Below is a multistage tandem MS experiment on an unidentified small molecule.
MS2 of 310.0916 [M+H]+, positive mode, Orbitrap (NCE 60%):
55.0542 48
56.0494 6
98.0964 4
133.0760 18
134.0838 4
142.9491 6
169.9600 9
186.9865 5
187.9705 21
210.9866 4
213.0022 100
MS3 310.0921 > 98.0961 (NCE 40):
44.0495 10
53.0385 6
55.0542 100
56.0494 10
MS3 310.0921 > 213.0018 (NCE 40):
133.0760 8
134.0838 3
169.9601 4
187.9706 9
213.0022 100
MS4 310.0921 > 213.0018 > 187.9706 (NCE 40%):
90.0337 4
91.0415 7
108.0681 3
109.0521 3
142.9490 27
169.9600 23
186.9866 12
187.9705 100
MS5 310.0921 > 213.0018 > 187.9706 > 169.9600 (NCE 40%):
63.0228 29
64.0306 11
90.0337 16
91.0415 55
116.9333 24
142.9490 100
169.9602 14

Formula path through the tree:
C14H21BrN3+ -(C8H9BrN2)-> C6H12N+
C14H21BrN3+ -(C6H11N)-> C8H10BrN2+
{"formula": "C14H20BrN3", "smiles": "Cc1nc(N2CCN(CC3CC3)CC2)ccc1Br"}
